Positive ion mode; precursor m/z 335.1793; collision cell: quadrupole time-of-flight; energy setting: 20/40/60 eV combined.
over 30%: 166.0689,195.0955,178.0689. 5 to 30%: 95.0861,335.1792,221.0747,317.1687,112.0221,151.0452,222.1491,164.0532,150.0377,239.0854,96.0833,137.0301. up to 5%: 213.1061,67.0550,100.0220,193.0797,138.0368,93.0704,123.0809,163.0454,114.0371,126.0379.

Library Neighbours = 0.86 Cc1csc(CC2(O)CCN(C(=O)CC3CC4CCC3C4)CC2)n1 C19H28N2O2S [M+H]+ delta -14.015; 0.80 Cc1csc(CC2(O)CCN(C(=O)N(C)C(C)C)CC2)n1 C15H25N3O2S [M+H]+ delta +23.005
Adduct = [M+H]+
Neutral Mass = 334.1715
Formula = C18H26N2O2S
Fragments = 195.0955 C10H15N2S+, 178.0689 C10H12NS+, 166.0689 C9H12NS+
Smiles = Cc1csc(CC2(O)CCN(C(=O)C(C3CC3)C3CC3)CC2)n1
Name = 2,2-dicyclopropyl-1-{4-hydroxy-4-[(4-methyl-1,3-thiazol-2-yl)methyl]piperidin-1-yl}ethan-1-one
